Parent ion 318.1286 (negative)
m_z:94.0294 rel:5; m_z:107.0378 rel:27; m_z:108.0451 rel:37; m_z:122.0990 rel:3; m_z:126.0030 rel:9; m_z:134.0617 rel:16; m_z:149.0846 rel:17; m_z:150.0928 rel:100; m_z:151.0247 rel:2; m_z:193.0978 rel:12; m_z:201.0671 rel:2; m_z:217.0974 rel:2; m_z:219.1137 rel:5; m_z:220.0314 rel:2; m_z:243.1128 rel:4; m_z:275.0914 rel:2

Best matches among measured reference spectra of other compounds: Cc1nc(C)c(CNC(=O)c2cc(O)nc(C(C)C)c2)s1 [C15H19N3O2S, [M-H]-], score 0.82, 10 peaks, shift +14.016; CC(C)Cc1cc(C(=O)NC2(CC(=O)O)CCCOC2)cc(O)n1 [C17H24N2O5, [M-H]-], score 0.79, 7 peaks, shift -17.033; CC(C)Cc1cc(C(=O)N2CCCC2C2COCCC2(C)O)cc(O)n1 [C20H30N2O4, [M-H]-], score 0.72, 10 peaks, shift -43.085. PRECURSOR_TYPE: [M-H]-. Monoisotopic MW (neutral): 319.1354. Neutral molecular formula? C16H21N3O2S. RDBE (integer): 8. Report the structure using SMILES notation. Cc1ncc(C(C)NC(=O)c2cc(O)nc(CC(C)C)c2)s1. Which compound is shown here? 2-hydroxy-N-[1-(2-methyl-1,3-thiazol-5-yl)ethyl]-6-(2-methylpropyl)pyridine-4-carboxamide. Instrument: Bruker timsTOF Pro 2. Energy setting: 40 eV. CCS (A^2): 190.9.
